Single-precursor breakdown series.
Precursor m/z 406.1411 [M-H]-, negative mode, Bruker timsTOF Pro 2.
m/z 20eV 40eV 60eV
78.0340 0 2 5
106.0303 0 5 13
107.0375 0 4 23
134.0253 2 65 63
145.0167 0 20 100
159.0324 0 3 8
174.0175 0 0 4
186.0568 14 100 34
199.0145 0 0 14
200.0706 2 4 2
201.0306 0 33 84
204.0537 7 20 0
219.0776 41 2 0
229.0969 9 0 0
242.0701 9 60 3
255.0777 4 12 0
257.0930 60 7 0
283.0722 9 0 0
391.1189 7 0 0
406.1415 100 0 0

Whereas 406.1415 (C22H20N3O5-) is the most intense fragment under gentle conditions, 145.0167 (C8H3NO2-) prevails under harsh ones.
What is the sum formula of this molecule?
C22H21N3O5
Structure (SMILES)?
C=CCN1C(=O)c2ccc(C(=O)N(C)CC(=O)Nc3ccc(OC)cc3)cc2C1=O
